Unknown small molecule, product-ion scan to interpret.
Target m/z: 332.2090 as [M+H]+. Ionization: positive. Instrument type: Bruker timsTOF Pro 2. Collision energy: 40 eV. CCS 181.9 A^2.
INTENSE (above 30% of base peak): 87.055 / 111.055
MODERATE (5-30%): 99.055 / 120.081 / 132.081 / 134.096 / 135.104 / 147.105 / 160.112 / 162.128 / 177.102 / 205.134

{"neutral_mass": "331.2008", "precursor_ion": "C17H26N5O2+", "fragments": "177.102 C10H13N2O+; 111.055 C5H7N2O+; 87.055 C3H7N2O+", "formula": "C17H25N5O2", "rdbe": "8", "groups": "aniline nitrogen, urea, benzene ring", "smiles": "CCN(CCNC(=O)NCCc1nc(C)no1)c1cccc(C)c1"}
